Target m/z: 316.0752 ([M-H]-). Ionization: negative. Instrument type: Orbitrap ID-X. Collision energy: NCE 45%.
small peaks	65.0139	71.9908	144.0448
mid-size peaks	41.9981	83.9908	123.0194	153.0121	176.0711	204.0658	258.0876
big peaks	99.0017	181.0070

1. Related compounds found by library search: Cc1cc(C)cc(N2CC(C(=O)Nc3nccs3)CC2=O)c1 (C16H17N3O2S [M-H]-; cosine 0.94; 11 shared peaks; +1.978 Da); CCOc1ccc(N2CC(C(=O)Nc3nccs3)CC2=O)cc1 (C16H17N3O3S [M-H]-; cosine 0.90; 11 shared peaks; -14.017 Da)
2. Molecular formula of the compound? C15H15N3O3S
3. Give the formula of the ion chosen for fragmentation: C15H14N3O3S-
4. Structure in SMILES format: COc1ccccc1N1CC(C(=O)Nc2nccs2)CC1=O
